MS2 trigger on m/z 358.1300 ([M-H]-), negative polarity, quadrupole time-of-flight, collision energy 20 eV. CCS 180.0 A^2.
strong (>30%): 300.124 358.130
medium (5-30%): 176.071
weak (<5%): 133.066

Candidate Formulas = C19H21NO6 (+1.1 ppm), C20H25NOS2 (-1.3 ppm), C12H18FN7O5 (+5.4 ppm), C15H17N7O4 (+8.6 ppm), C14H19F2N5O4 (-9.0 ppm); 69 CHNOPSFCl formulas within 10 ppm
Formula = C19H21NO6
Fragments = 300.124 C17H18NO4-, 176.071 C10H10NO2-, 133.066 C9H9O-
Name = 2-{4-[2-(4-methoxyphenoxy)propanamido]-3-methylphenoxy}acetic acid
Smiles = COc1ccc(OC(C)C(=O)Nc2ccc(OCC(=O)O)cc2C)cc1
